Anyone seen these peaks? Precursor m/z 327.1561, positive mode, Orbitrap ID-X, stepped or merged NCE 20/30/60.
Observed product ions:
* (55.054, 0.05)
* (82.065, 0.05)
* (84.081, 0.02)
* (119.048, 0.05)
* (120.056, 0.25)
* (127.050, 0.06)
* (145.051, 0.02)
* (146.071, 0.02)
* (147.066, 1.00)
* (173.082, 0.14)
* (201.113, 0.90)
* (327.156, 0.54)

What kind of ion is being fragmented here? [M+H]+. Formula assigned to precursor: C16H19N6O2+. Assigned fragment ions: 201.113 C11H13N4+, 173.082 C9H9N4+, 147.066 C7H7N4+, 127.050 C5H7N2O2+, 120.056 C6H6N3+, 119.048 C6H5N3+, 82.065 C5H8N+, 55.054 C4H7+. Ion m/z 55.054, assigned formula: C4H7+. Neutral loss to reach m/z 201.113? C5H6N2O2. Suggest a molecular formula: C16H18N6O2. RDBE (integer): 11. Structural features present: methoxy, aniline nitrogen, piperidine, imidazole, pyrimidine. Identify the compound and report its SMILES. COc1cnc(OC2CCN(c3ccc4nccn4n3)CC2)nc1.
